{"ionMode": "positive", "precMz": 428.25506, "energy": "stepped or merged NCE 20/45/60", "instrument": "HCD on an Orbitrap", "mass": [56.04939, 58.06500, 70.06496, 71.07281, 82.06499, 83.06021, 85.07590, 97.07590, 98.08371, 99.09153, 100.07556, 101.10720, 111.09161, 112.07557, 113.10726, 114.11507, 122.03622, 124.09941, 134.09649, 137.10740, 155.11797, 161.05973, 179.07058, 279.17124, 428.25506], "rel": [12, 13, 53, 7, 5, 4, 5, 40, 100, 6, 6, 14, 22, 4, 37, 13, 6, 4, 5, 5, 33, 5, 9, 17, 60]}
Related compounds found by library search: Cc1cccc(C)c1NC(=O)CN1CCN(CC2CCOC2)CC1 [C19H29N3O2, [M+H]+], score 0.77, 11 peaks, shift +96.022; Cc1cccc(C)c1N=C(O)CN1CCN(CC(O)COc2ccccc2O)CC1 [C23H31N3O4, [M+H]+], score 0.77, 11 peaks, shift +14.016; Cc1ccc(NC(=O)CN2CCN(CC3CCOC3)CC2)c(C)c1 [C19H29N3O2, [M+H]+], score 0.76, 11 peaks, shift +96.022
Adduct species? [M+H]+
Candidate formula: C24H33N3O4
Which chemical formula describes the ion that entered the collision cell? C24H34N3O4+
Is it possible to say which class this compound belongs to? Anisoles
What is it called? ranolazine
Structure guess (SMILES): COc1ccccc1OCC(O)CN1CCN(CC(=O)Nc2c(C)cccc2C)CC1
